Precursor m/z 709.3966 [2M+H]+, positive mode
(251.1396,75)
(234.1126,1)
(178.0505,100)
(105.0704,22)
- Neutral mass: 354.1943
- Molecular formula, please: C21H26N2O3
- Note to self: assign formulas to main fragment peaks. 251.1396 C13H19N2O3+, 178.0505 C9H8NO3+, 105.0704 C8H9+
- What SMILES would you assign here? CCCCN(C(=O)c1cc(C(N)=O)ccc1OC)C(C)c1ccccc1
- Instrument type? Bruker timsTOF Pro 2
- Collision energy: 60 eV
- Collision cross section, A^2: 262.1
